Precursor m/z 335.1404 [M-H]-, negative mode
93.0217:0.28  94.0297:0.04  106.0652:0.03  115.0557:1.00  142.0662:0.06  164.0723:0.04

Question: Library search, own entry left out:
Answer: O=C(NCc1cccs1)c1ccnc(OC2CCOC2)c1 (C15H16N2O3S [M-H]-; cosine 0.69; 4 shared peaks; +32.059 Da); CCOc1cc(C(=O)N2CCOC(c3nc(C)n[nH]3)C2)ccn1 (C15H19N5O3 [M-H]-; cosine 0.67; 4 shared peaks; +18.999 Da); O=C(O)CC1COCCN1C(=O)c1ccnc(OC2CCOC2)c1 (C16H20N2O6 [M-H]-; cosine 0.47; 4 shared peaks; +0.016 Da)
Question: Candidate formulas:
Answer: C20H20N2O3 (+0.8 ppm), C10H18F2N8O3 (+2.0 ppm), C14H22F2N2O5 (-6.0 ppm), C9H22F2N4O7 (+6.0 ppm), C18H17FN6 (-6.5 ppm); 53 CHNOPSFCl formulas within 10 ppm
Question: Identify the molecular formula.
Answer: C20H20N2O3
Question: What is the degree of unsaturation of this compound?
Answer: 12
Question: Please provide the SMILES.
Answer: C1c2ccccc2C2C1C2NC(=O)c1ccnc(OC2CCOC2)c1
Question: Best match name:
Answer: N-{1H,1aH,6H,6aH-cyclopropa[a]inden-1-yl}-2-(oxolan-3-yloxy)pyridine-4-carboxamide
Question: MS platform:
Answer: Bruker timsTOF Pro 2
Question: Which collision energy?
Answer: 60 eV
Question: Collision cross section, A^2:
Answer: 196.0
